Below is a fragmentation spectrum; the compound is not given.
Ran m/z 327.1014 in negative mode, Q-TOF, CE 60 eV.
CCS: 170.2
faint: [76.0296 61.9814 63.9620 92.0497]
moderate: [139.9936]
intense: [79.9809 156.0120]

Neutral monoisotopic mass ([M-H]-): 327.1014 + 1.0073 = 328.1087 Da
Tolerance 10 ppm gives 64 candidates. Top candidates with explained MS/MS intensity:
C9H21ClN6O3S +0.7 ppm, 100%
C12H22F2N2O2S2 -1.2 ppm, 100%
C14H20N2O5S -1.9 ppm, 100%
C11H21FN2O6S -5.4 ppm, 100%
Coverage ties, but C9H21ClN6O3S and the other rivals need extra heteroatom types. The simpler C14H20N2O5S is right (-1.9 ppm; RDBE 6).
Going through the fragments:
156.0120 C6H6NO2S-, loss of C8H13NO3
139.9936 C6H4O2S-, loss of C8H15N2O3
79.9809 H2NO2S-, loss of C14H17NO3
Assign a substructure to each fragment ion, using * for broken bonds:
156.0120 *c1ccc(S(N)(=O)=O)cc1
139.9936 *c1ccc(S(*)(=O)=O)cc1
79.9809 *S(N)(=O)=O
Here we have 3-[N-(2-methylpropyl)-1-(4-sulfamoylphenyl)formamido]propanoic acid, C14H20N2O5S, whose SMILES is CC(C)CN(CCC(=O)O)C(=O)c1ccc(S(N)(=O)=O)cc1.
